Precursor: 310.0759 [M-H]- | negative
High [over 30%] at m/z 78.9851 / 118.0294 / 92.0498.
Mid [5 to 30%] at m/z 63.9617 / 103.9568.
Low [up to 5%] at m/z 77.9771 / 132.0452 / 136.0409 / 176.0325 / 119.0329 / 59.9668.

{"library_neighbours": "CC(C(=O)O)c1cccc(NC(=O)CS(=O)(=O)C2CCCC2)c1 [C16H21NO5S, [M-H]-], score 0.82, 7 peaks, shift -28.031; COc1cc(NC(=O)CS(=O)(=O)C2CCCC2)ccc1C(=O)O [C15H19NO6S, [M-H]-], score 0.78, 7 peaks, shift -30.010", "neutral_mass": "311.0827", "formula": "C14H17NO5S", "fragments": "118.0294 C7H4NO-; 103.9568 C2O3S-; 92.0498 C6H6N-; 78.9851 CH3O2S-; 63.9617 O2S-", "smiles": "O=C(CS(=O)(=O)C1CCCC1)Nc1ccc(C(=O)O)cc1", "instrument": "Bruker timsTOF Pro 2", "collision_energy": "60 eV", "ccs": "172.0"}
